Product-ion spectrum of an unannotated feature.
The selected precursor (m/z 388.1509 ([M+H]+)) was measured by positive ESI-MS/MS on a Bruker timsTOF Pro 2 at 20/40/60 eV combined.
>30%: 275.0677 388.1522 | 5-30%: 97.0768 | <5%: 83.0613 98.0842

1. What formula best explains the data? C17H23F2N3O3S
2. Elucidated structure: O=C(CN1CCN(S(=O)(=O)c2cc(F)ccc2F)CC1)N1CCCCC1
